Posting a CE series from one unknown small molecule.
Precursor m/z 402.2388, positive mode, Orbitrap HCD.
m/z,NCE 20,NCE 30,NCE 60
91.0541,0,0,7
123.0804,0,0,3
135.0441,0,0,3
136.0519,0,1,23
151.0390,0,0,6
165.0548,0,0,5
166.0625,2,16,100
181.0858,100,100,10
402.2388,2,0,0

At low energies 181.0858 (C10H13O3+) dominates the spectrum; 166.0625 (C9H10O3+) does so at high energies.
1. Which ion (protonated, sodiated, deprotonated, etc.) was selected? [M+H]+
2. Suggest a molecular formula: C22H31N3O4
3. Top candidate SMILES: COc1ccc(CN2CCN(C(=O)Cn3c(C)ccc3C)CC2)c(OC)c1OC
